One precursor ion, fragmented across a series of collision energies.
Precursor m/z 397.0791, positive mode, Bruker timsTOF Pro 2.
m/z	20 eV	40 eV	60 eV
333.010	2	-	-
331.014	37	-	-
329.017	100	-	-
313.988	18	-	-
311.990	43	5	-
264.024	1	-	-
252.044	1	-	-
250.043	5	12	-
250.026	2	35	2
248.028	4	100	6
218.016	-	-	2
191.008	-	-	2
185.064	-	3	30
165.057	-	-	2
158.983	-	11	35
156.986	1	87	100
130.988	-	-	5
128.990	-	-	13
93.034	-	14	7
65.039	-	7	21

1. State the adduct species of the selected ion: [M+H]+
2. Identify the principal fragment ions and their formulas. 329.017 C13H11ClFN2O3S+; 311.990 C13H8ClFNO3S+; 250.043 C13H10ClFNO+; 248.028 C13H8ClFNO+; 128.990 C6H3ClF+; 65.039 C5H5+
3. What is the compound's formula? C18H18ClFN2O3S
4. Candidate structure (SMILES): O=C(Nc1ccc(S(=O)(=O)NC2CCCC2)cc1)c1ccc(Cl)cc1F
5. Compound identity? 4-chloro-N-[4-(cyclopentylsulfamoyl)phenyl]-2-fluorobenzamide
